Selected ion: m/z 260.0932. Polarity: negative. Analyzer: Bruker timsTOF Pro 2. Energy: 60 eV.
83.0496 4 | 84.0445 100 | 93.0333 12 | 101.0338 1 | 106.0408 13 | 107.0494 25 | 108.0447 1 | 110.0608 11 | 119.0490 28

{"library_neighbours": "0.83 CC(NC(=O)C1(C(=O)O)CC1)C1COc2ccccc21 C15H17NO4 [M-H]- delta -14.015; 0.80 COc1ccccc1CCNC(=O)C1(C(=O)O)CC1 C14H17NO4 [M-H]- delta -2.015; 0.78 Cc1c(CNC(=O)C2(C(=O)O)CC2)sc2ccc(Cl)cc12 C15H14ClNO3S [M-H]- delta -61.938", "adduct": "[M-H]-", "candidate_formulas": "C7H15N7O2S (-1.2 ppm), C14H15NO4 (+1.4 ppm), C11H16FNO5 (-3.0 ppm), C15H16FNS (+6.6 ppm); 17 CHNOPSFCl formulas within 10 ppm", "formula": "C14H15NO4", "precursor_ion": "C14H14NO4-", "fragments": "119.0490 C8H7O-, 107.0494 C7H7O-, 106.0408 C7H6O-, 93.0333 C6H5O-, 84.0445 C4H6NO-", "name": "1-[(3,4-dihydro-2H-1-benzopyran-3-yl)carbamoyl]cyclopropane-1-carboxylic acid", "smiles": "C1(NC(=O)C2(C(=O)O)CC2)COc2ccccc2C1"}
